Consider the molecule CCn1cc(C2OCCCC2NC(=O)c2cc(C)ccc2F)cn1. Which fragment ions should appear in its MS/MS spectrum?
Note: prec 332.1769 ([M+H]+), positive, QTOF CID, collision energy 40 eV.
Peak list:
81.0450[0.10] C4H5N2+,97.0766[0.09] C5H9N2+
109.0453[0.12] C7H6F+,109.0766[0.73]
123.0567[0.05],123.0924[0.20]
137.0404[1.00] C8H6FO+,151.0874[0.36]
179.1186[0.87]
